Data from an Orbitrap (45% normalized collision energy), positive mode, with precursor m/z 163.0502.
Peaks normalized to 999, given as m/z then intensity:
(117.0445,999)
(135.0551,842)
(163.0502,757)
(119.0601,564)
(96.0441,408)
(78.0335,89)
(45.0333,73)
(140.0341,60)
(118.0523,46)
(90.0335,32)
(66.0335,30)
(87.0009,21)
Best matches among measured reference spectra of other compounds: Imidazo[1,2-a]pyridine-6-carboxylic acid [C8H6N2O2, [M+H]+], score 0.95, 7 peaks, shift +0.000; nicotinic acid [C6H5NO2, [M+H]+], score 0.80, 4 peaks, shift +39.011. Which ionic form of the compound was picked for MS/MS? [M+H]+. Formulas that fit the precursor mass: C8H6N2O2 (0.0 ppm). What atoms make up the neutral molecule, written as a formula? C8H6N2O2. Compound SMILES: O=C(O)c1ccn2ccnc2c1.
